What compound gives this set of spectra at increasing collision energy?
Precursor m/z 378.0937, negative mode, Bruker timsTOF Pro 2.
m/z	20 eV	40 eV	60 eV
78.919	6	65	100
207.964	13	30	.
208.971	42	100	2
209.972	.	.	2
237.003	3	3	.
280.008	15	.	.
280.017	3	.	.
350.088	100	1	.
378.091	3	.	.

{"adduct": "[M-H]-", "fragments": "78.919 Br-", "formula": "C16H22BrN5O", "smiles": "CCC(C)(C)NC(=O)C(C)n1cc(-c2cncc(Br)c2C)nn1"}
